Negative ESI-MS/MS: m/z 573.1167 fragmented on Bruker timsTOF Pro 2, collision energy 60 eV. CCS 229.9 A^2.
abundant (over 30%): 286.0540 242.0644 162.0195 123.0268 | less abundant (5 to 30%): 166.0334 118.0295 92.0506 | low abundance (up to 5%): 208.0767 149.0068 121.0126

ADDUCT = [2M-H]-
FORMULA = C15H13NO3S
PRECURSOR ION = C30H25N2O6S2-
FRAGMENTS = 286.0540 C15H12NO3S-, 242.0644 C14H12NOS-, 166.0334 C8H8NOS-, 162.0195 C8H4NO3-, 123.0268 C7H7S-, 118.0295 C7H4NO-, 92.0506 C6H6N-
GROUPS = carboxylic acid; amide; benzene ring; thiophene
SMILES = c1c(NC(=O)c2cc3c(s2)CCC3)cccc1C(=O)O
NAME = 3-{4H,5H,6H-cyclopenta[b]thiophene-2-amido}benzoic acid
